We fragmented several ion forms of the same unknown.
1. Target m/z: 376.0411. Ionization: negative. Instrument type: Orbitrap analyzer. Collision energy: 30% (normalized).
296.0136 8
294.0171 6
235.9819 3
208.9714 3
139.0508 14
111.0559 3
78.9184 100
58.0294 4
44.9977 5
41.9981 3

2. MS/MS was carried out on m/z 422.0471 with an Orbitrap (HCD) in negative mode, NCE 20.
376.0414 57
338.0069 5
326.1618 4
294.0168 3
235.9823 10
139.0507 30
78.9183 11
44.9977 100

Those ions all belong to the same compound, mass 377.0484 from 376.0411 as [M-H]-; 377.0489 from 422.0471 as [M+HCOO]-.
FORMULA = C15H16BrN5O2
FRAGMENTS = from the [M-H]- precursor, 235.9819 C9H7BrN3-, 139.0508 C6H7N2O2-, 78.9184 Br-, 58.0294 C2H4NO-
SMILES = CN1CCC(NC(=O)Nc2cnn(-c3ccccc3Br)c2)C1=O
